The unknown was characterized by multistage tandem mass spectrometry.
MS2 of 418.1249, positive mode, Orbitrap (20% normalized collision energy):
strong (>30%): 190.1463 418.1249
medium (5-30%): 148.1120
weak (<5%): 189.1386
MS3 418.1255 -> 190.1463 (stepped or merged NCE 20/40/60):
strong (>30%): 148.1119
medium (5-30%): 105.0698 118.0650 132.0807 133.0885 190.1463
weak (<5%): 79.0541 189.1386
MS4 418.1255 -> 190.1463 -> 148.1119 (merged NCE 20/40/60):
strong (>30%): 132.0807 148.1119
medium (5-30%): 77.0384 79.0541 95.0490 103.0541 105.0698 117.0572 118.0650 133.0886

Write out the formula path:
C20H24N3O3S2+ -(C8H6NO3S2)-> C12H18N2+ -(C2H4N)-> C10H14N+
Q: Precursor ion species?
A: [M+H]+
Q: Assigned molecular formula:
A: C20H23N3O3S2
Q: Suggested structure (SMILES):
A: Cc1ccc(N2CCN(S(=O)(=O)c3cc(-c4cc(C)no4)cs3)CC2)c(C)c1
Q: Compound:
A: 1-(2,4-DIMETHYLPHENYL)-4-{[4-(3-METHYL-1,2-OXAZOL-5-YL)THIOPHEN-2-YL]SULFONYL}PIPERAZINE
